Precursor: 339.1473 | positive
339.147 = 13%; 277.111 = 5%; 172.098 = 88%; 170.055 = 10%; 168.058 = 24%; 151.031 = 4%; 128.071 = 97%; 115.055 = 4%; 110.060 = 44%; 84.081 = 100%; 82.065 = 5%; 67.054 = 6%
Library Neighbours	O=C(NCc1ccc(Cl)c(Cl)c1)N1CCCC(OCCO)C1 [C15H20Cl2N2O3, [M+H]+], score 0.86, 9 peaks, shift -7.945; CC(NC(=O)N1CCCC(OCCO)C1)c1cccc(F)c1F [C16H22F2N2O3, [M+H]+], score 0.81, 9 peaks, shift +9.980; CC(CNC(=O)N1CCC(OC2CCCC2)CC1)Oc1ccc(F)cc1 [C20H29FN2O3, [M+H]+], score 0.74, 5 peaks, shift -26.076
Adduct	[M+H]+
Neutral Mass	338.1397
Formula	C17H23ClN2O3
Fragments	172.098 C8H14NO3+; 128.071 C6H10NO2+; 84.081 C5H10N+
Smiles	O=C(NC1CC1c1cccc(Cl)c1)N1CCCC(OCCO)C1
Instrument	Bruker timsTOF Pro 2
Collision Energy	20/40/60 eV combined
Ccs	179.7
